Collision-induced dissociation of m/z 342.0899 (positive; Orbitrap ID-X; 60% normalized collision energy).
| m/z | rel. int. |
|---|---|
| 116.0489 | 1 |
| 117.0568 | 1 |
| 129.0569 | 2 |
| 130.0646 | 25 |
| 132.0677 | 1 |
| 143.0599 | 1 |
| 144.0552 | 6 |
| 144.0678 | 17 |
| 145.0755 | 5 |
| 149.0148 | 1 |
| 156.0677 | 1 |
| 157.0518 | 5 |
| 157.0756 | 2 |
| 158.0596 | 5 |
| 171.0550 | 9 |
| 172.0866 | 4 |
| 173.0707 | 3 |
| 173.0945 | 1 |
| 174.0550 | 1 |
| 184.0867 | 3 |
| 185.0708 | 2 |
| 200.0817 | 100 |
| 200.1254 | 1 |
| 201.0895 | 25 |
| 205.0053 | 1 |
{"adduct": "[M+H]+", "candidate_formulas": "C11H18Cl2FN5O2 (+1.4 ppm), C9H16F5N3O3S (-1.8 ppm), C17H15N3O3S (-2.3 ppm); 45 CHNOPSFCl formulas within 5 ppm", "formula": "C17H15N3O3S", "fragments": "201.0895 C11H11N3O+; 200.0817 C11H10N3O+; 171.0550 C10H7N2O+; 145.0755 C9H9N2+; 144.0678 C9H8N2+", "smiles": "Cn1nc(-c2ccccc2NS(=O)(=O)c2ccccc2)ccc1=O"}
